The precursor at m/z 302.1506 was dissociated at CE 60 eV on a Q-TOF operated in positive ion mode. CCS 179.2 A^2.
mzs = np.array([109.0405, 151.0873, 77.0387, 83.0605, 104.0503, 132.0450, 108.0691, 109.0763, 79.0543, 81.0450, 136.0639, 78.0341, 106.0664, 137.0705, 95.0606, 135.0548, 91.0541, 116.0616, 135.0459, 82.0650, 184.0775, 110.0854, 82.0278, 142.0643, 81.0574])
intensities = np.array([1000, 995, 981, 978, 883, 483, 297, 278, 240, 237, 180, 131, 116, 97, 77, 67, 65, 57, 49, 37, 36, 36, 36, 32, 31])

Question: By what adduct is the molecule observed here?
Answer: [M+H]+
Question: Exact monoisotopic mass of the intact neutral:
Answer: 301.1426
Question: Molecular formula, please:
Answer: C16H19N3O3
Question: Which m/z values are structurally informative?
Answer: 77.0387 = phenyl
Question: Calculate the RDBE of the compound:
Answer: 9
Question: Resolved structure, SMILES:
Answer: Cc1ccc(NC(=O)c2cc(C(C)C)nn2C)cc1C(=O)O
